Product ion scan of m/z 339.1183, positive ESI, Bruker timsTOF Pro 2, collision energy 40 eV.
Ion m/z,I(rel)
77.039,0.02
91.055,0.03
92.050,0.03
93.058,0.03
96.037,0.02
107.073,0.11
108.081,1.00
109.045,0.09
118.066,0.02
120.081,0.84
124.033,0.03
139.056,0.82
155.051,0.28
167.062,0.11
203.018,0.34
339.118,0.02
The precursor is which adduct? [M+H]+
Annotated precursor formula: C16H20FN2O3S+
Which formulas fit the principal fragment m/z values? 203.018 C8H8FO3S+, 139.056 C8H8FO+, 120.081 C8H10N+, 108.081 C7H10N+, 107.073 C7H9N+
Loss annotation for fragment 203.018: C8H12N2
Best-fit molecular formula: C16H19FN2O3S
Unsaturation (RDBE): 8
Q: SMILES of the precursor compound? c1(C)cnccc1CCNS(=O)(=O)c1ccc(OC)c(F)c1C
